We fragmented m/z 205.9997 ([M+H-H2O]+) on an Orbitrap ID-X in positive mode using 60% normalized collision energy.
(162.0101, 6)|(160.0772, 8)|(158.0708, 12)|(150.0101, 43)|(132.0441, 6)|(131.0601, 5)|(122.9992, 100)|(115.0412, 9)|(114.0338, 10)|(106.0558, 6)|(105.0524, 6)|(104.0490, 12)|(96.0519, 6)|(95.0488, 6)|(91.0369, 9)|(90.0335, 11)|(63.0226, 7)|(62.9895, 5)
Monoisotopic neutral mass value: 223.0036
Which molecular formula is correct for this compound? C10H6ClNO3
Please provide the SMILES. O=C(O)c1c[nH]c2ccc(Cl)cc2c1=O
Name: 6-Chloro-4-hydroxyquinoline-3-carboxylic acid
